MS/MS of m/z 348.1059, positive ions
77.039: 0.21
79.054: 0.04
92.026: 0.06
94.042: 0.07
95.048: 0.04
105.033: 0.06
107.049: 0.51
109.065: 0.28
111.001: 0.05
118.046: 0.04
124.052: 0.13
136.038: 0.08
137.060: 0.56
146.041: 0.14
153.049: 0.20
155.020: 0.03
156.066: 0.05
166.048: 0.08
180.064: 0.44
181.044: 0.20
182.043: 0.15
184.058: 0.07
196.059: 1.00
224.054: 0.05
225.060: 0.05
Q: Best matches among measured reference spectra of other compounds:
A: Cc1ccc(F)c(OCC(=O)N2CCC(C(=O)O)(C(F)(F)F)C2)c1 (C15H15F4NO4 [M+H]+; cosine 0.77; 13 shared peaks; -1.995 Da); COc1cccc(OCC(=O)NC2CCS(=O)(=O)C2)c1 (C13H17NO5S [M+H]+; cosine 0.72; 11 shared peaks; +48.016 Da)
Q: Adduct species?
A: [M+H]+
Q: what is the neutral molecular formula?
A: C15H16F3NO5
Q: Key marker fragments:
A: 77.039 = phenyl
Q: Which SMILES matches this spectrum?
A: O(C)c1cccc(OCC(=O)N2CCC(C(=O)O)(C(F)(F)F)C2)c1
Q: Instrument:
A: Bruker timsTOF Pro 2
Q: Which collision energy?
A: 40 eV
Q: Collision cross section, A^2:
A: 176.4
